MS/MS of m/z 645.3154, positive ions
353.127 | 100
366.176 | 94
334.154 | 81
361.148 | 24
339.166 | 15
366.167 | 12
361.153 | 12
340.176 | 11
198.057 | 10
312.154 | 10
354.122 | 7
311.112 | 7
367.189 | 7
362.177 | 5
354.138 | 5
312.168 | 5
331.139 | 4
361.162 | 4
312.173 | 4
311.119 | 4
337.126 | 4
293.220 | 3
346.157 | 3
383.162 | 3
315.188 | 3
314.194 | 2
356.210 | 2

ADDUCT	[2M+Na]+
FORMULA	C18H21N3O2
SMILES	Cc1cccc2oc(C(=O)NC(C)c3cnn(C(C)C)c3)cc12
NAME	4-methyl-N-{1-[1-(propan-2-yl)-1H-pyrazol-4-yl]ethyl}-1-benzofuran-2-carboxamide
INSTRUMENT	Bruker timsTOF Pro 2
COLLISION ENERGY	20 eV
CCS	257.8
